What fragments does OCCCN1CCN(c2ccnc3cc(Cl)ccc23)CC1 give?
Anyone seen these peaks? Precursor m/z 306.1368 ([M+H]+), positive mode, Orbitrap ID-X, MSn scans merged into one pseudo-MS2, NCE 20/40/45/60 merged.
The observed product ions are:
115.0543|3  128.0495|4  129.0574|3  164.0262|19  177.0342|8  178.0420|2  191.0373|4  205.0529|18  306.1370|100
